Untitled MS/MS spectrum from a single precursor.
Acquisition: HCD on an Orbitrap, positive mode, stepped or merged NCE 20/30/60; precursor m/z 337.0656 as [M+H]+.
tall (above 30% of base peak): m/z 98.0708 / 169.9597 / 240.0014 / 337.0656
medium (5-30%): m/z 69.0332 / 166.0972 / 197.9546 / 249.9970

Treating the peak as [M+H]+ leaves a neutral of 337.0656 - 1.0073 = 336.0583 Da.
Allowing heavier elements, C14H17BrN4O fits at -0.7 ppm (RDBE 8).
Subformula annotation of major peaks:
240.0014 C10H11BrNO+, loss of C4H7N3
197.9546 C7H5BrNO+, loss of C7H13N3
169.9597 C6H5BrN+, loss of C8H13N3O
166.0972 C8H12N3O+, loss of C6H6BrN
98.0708 C4H8N3+, loss of C10H10BrNO
69.0332 C4H5O+, loss of C10H13BrN4
Possible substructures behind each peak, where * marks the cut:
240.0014 *CC(C)C(=O)Nc1ccc(Br)cc1
197.9546 *C(=O)Nc1ccc(Br)cc1
169.9597 *Nc1ccc(Br)cc1
166.0972 *C(=O)C(C)Cn1nc(C)nc1C
This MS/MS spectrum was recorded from c1cc(Br)ccc1NC(=O)C(C)Cn1nc(C)nc1C, which has the formula C14H17BrN4O.
